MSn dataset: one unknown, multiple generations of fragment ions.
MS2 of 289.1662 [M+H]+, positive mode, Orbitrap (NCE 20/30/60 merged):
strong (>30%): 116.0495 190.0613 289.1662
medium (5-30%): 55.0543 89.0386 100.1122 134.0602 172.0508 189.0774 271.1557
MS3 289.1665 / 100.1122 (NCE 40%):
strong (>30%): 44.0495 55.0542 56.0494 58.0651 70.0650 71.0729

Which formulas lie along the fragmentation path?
C15H21N4O2+, minus C9H7N3O2 gives C6H14N+
- Provide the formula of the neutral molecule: C15H20N4O2
- Resolved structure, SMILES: c1ccc(-c2cc(C(=O)NC(CO)C(C)CC)[nH]n2)nc1
